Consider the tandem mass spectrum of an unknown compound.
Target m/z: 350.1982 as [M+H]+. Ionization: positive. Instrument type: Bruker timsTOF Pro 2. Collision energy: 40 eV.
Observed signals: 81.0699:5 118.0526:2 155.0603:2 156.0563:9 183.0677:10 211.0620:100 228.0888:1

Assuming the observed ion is [M+H]+, M is 350.1982 - 1.0073 = 349.1909 Da.
Even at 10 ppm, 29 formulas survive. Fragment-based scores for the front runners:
C12H25ClFN9 +1.1 ppm, 92%
C20H23N5O +1.9 ppm, 100%
C18H28N3O2P -2.8 ppm, 100%
Fragment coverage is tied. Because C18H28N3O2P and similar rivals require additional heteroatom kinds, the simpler C20H23N5O is chosen (+1.9 ppm; RDBE 12).
Can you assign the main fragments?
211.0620 C11H7N4O+, loss of C9H17N
183.0677 C10H7N4+, loss of C10H17NO
156.0563 C9H6N3+, loss of C11H18N2O
81.0699 C6H9+, loss of C14H15N5O
Fragment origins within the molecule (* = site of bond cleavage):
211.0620 *C(=O)c1ccc(-n2ncc(C#N)c2N)cc1
183.0677 *c1ccc(-n2ncc(C#N)c2N)cc1
156.0563 *c1ccc(-n2ncc(*)c2N)cc1
81.0699 *C(*)C1CCCC1
Verdict: 5-amino-1-[4-(2-cyclopentylpyrrolidine-1-carbonyl)phenyl]-1H-pyrazole-4-carbonitrile, formula C20H23N5O, SMILES N#Cc1cnn(-c2ccc(C(=O)N3CCCC3C3CCCC3)cc2)c1N.
